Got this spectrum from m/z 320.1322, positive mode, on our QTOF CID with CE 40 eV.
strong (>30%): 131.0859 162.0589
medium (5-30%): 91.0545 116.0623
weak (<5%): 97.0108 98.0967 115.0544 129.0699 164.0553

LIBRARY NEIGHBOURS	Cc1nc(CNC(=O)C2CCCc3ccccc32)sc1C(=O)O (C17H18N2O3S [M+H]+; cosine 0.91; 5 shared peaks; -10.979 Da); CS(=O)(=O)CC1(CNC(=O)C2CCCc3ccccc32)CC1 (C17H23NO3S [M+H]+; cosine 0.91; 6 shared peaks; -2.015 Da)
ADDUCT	[M+H]+
FORMULA	C17H21NO3S
FRAGMENTS	162.0589 C6H12NO2S+, 131.0859 C10H11+, 91.0545 C7H7+
SMILES	O=C(Cc1cccc(C2CC2)c1)N1CC2CS(=O)(=O)CC2C1
